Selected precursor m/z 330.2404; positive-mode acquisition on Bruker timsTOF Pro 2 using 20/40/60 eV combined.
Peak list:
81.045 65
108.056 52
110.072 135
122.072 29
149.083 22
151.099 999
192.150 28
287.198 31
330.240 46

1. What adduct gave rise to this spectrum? [M+H]+
2. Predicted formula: C17H27N7
3. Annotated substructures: tertiary amine, aniline nitrogen, piperidine, pyrazole, pyrimidine
4. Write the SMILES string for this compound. c1nn(C)cc1C1C(CN(C)Cc2nccc(N)n2)CCCN1C
